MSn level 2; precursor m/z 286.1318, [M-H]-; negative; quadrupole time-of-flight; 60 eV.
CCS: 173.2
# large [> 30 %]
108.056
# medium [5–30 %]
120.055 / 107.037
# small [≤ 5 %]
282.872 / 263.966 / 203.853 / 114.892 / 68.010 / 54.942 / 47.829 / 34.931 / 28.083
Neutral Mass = 287.1382
Formula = C14H17N5O2
Rdbe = 9
Smiles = Cc1ccncc1C(=O)NCC1CCOC1c1ncn[nH]1
